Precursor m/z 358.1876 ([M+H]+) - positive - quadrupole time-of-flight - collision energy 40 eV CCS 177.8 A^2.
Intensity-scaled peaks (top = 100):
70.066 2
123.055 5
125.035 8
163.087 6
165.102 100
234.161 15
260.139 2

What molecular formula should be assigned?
C18H23N5O3
Give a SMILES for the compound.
Cc1cc(NC(=O)N2CCC(Oc3cccnc3N3CCCC3)C2)no1
